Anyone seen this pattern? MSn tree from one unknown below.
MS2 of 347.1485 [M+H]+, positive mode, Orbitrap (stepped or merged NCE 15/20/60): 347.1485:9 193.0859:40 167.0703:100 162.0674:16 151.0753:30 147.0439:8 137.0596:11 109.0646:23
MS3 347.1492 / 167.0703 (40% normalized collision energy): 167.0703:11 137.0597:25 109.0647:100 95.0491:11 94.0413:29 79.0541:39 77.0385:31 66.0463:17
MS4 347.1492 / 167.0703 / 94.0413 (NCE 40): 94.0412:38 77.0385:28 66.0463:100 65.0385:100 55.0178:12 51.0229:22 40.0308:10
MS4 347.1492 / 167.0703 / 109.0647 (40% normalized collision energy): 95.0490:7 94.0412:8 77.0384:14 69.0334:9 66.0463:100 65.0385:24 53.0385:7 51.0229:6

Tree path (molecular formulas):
C19H23O6+, minus C10H12O3 gives C9H11O3+, minus C3H5O2 gives C6H6O+
C19H23O6+, minus C10H12O3 gives C9H11O3+, minus C2H2O2 gives C7H9O+
1. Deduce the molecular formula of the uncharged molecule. C19H22O6
2. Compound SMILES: COc1cc(OC)c2c(c1)OC(c1ccc(OC)c(OC)c1)C(O)C2
3. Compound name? Catechin tetramethylether
